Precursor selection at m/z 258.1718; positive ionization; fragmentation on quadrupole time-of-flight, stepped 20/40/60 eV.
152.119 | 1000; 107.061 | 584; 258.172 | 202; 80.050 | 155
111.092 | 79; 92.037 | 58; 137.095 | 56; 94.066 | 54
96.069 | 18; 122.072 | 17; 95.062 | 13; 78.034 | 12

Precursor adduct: [M+H]+. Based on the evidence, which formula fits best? C14H19N5. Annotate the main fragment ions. 152.119 C8H14N3+; 137.095 C7H11N3+; 107.061 C6H7N2+; 92.037 C5H4N2+; 80.050 C5H6N+. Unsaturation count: 8. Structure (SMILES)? CCc1cc(N(C)Cc2ccc(N)nc2)nc(C)n1. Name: N-[(6-aminopyridin-3-yl)methyl]-6-ethyl-N,2-dimethylpyrimidin-4-amine.
